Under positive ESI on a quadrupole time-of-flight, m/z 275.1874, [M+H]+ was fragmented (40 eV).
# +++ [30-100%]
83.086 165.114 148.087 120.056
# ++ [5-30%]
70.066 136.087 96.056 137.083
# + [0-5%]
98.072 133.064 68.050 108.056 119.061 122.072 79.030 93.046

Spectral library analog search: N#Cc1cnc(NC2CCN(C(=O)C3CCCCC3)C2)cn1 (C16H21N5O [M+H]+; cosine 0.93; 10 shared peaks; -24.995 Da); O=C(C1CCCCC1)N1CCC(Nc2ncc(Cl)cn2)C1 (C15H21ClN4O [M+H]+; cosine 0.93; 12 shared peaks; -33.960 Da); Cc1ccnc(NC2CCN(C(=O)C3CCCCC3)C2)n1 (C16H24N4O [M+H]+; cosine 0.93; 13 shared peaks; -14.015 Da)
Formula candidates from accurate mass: C15H22N4O (+2.8 ppm), C13H27N2O2P (-3.3 ppm), C10H22F4N4 (+7.5 ppm); 9 CHNOPSFCl formulas within 10 ppm
Which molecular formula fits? C15H22N4O
Telltale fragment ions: 70.066 = pyrrolinium (proline/pyrrolidine immonium)
Output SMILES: O=C(C1CCCCC1)N1CCC(Nc2cnccn2)C1
Exam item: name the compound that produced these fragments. N-(1-cyclohexanecarbonylpyrrolidin-3-yl)pyrazin-2-amine
